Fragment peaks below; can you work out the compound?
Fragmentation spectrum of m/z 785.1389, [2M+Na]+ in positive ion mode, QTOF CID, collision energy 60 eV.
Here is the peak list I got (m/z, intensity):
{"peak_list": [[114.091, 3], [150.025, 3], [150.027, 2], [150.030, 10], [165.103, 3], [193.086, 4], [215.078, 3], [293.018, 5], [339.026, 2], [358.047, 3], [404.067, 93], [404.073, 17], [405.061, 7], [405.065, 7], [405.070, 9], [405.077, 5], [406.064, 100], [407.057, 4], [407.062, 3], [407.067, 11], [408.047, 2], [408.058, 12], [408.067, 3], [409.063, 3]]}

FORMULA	C16H17Cl2N5O2
SMILES	Cc1n[nH]nc1C(=O)N1CCCCC1C(=O)Nc1ccc(Cl)cc1Cl
